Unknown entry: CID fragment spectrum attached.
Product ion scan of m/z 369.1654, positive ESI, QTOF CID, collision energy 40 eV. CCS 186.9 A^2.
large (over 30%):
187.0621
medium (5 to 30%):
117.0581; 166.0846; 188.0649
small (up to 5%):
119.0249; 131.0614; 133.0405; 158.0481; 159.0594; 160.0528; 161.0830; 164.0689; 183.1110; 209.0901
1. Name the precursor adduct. [M+H]+
2. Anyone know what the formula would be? C16H19F3N6O
3. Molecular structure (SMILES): O=C(NCC1CCN(CC(F)(F)F)C1)Nc1ccc(-n2cccn2)nc1
4. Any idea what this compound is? 1-[6-(1H-pyrazol-1-yl)pyridin-3-yl]-3-{[1-(2,2,2-trifluoroethyl)pyrrolidin-3-yl]methyl}urea
